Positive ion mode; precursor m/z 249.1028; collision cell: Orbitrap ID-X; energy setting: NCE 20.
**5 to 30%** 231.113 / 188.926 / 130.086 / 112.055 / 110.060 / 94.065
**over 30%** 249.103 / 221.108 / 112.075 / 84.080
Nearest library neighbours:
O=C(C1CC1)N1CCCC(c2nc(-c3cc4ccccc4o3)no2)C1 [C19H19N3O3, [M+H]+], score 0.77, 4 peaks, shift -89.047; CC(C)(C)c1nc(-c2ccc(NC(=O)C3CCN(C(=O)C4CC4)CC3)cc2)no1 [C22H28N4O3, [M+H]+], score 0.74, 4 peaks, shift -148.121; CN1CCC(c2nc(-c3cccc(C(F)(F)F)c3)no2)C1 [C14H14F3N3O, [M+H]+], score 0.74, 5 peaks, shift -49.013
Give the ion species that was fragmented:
[M+H-H2O]+
Neutral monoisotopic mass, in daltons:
266.1067
Formula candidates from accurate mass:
C9H14N8S (-0.5 ppm), C11H17F3N2S (-1.4 ppm), C7H16FN6O2P (+1.7 ppm), C16H14N2O2 (+2.1 ppm), C13H15FN2O3 (-2.2 ppm); 12 CHNOPSFCl formulas within 5 ppm
Assigned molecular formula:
C13H15FN2O3
Main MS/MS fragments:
221.108 C12H14FN2O+, 130.086 C6H12NO2+, 112.075 C6H10NO+, 112.055 C6H7FN+, 84.080 C5H10N+
Annotated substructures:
carboxylic acid; urea; benzene ring; piperidine; aryl fluoride
Structure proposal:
O=C(O)C1CCCN(C(=O)Nc2ccccc2F)C1
